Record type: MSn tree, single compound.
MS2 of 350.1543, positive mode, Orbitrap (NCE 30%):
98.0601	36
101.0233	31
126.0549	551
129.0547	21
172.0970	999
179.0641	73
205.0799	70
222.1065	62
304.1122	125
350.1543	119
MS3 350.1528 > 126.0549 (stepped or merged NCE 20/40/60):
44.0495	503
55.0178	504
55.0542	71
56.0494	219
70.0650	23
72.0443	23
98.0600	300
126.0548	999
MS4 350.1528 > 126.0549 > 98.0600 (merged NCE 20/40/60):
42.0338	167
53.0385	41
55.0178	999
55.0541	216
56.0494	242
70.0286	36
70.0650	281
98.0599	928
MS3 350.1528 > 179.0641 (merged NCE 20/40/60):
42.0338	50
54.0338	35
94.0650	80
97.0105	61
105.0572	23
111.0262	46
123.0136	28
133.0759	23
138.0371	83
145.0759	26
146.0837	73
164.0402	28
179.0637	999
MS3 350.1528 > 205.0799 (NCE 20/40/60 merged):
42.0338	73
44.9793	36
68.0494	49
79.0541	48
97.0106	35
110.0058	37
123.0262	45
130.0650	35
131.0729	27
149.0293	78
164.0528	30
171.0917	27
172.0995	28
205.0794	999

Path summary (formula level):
C17H24N3O3S+ -(C11H16N2OS)-> C6H8NO2+ -(CO)-> C5H8NO+
C17H24N3O3S+ -(C8H13NO3)-> C9H11N2S+
C17H24N3O3S+ -(C6H11NO3)-> C11H13N2S+
{"adduct": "[M+H]+", "formula": "C17H23N3O3S", "smiles": "c1sccc1-c1c(C)nn(CCNC(=O)CCC(=O)OCC)c1C"}
